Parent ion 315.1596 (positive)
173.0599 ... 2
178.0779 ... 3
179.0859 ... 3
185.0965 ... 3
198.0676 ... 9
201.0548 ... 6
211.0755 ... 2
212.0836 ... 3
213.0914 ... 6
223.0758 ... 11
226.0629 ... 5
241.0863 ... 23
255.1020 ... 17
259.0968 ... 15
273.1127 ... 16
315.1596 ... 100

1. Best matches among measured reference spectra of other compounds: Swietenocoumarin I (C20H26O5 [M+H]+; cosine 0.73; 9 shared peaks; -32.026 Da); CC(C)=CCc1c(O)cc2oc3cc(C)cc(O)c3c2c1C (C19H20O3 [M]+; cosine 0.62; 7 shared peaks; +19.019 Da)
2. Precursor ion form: [M+H]+
3. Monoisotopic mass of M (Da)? 314.1518
4. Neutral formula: C19H22O4
5. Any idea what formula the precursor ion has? C19H23O4+
6. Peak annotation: 273.1127 C16H17O4+; 255.1020 C16H15O3+; 241.0863 C15H13O3+; 226.0629 C14H10O3+; 223.0758 C15H11O2+; 213.0914 C14H13O2+; 201.0548 C12H9O3+; 198.0676 C13H10O2+
7. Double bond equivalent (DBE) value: 9
8. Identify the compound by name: Rutamarin alcohol
9. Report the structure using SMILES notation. C=CC(C)(C)c1cc2cc3c(cc2oc1=O)OC(C(C)(C)O)C3
10. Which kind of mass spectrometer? Orbitrap ID-X
11. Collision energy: NCE 20/45/60 merged
